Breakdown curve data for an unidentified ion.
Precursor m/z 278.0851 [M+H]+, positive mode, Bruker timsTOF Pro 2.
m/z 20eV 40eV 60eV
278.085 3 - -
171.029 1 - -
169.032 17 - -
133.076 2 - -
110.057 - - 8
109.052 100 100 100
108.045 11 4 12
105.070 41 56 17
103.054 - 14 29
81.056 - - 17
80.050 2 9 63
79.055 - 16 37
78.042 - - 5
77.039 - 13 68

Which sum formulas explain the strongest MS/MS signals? 169.032 C8H9O2S+, 109.052 C6H7NO+, 108.045 C6H6NO+, 105.070 C8H9+, 103.054 C8H7+, 80.050 C5H6N+, 79.055 C6H7+, 77.039 C6H5+. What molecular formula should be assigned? C14H15NO3S. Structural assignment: Cc1ccc(S(=O)(=O)Nc2ccccc2O)c(C)c1.
